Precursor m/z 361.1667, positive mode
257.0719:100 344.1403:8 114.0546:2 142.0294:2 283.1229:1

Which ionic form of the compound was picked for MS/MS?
[M+NH4]+
Based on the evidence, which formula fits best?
C18H18FN3O3
Any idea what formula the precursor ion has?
C18H22FN4O3+
Which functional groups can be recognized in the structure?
amide, benzene ring, pyridine, morpholine, aryl fluoride
Best-matching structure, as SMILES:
Cc1ccc(NC(=O)c2ccc(F)cn2)cc1C(=O)N1CCOCC1
Which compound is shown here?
5-fluoro-N-[4-methyl-3-(morpholine-4-carbonyl)phenyl]pyridine-2-carboxamide
Which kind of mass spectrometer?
Orbitrap ID-X
Energy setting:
NCE 30
